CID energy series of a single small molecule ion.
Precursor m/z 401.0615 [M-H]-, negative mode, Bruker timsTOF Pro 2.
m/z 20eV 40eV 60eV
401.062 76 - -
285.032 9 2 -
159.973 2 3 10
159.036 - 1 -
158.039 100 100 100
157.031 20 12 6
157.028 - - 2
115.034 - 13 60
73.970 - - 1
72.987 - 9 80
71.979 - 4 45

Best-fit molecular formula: C16H20Cl2N4O2S. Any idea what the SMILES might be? CCCn1c(O)nnc1SC(C(=O)Nc1cc(Cl)ccc1Cl)C(C)C. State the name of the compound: N-(2,5-dichlorophenyl)-2-[(5-hydroxy-4-propyl-4H-1,2,4-triazol-3-yl)sulfanyl]-3-methylbutanamide.
